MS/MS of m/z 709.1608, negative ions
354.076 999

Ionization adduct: [2M-H]-
What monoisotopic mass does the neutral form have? 355.0838
What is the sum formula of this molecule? C14H17N3O6S
Instrument: Bruker timsTOF Pro 2
CE: 20 eV
Collision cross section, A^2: 238.9
